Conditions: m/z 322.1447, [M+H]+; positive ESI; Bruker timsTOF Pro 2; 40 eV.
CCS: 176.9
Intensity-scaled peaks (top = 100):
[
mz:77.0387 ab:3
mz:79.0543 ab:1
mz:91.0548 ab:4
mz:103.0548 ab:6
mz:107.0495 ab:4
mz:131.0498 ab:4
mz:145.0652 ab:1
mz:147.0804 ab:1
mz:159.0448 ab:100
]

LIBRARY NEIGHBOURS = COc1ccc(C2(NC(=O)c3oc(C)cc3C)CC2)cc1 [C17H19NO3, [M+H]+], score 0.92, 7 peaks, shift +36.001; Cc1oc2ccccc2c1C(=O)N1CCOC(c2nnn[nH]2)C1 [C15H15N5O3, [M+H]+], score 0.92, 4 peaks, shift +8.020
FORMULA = C20H19NO3
FRAGMENTS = 159.0448 C10H7O2+; 131.0498 C9H7O+; 107.0495 C7H7O+; 103.0548 C8H7+; 91.0548 C7H7+
GROUPS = amide; benzene ring; furan
SMILES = Cc1oc2ccccc2c1C(=O)N1CC(COc2ccccc2)C1
NAME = 1-(2-methyl-1-benzofuran-3-carbonyl)-3-(phenoxymethyl)azetidine
